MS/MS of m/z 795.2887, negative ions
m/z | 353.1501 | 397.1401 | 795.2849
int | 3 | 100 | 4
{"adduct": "[2M-H]-", "neutral_mass": "398.1478", "formula": "C21H22N2O6", "smiles": "C1(C)Oc2ccccc2N(CCC(=O)NCc2ccc(OC)c(C(=O)O)c2)C1=O", "instrument": "Bruker timsTOF Pro 2", "collision_energy": "20 eV", "ccs": "264.8"}
